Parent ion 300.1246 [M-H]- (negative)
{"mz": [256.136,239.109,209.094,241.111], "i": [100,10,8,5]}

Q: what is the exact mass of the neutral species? 301.1314
Identify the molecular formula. C17H19NO4
Main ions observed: 256.136 C16H18NO2-, 241.111 C15H15NO2-, 239.109 C16H15O2-
Which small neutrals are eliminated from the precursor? CO2 (carbon dioxide) to 256.136
Enter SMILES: C12C=CC(C1)CC2C(=O)NC(C(=O)O)c1ccc(OC)cc1
Exam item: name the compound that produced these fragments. 2-({bicyclo[2.2.1]hept-5-en-2-yl}formamido)-2-(4-methoxyphenyl)acetic acid
MS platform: Bruker timsTOF Pro 2
CE: 20 eV
Collision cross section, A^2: 179.8
